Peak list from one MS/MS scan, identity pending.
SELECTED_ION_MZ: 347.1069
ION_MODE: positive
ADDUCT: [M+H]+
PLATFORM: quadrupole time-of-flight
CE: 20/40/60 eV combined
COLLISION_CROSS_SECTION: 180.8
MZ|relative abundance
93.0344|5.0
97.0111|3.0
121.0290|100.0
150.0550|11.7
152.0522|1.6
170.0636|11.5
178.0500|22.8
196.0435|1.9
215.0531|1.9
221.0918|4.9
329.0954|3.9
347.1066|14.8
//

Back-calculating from [M+H]+, 347.1069 - 1.0073 yields a neutral mass of 346.0996 Da.
Accurate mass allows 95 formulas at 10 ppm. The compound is C17H18N2O4S (+2.6 ppm, 10 rings plus double bonds).
Peak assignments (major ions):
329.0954 C17H17N2O3S+, loss of water (H2O)
221.0918 C11H13N2O3+, loss of C6H6OS
178.0500 C9H8NO3+, loss of C8H11NOS
170.0636 C8H12NOS+, loss of C9H7NO3
150.0550 C8H8NO2+, loss of C9H11NO2S
121.0290 C7H5O2+, loss of C10H14N2O2S
97.0111 C5H5S+, loss of C12H14N2O4
93.0344 C6H5O+, loss of C11H14N2O3S
Candidate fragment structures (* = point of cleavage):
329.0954 *CCN(CC(*)c1ccsc1)C(=O)c1ccccc1OCC(N)=O
178.0500 *C(=O)c1ccccc1OCC(N)=O
170.0636 *N1CCOC(c2ccsc2)C1
150.0550 *c1ccccc1OCC(N)=O
The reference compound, NC(=O)COc1ccccc1C(=O)N1CCOC(c2ccsc2)C1, has the formula C17H18N2O4S.
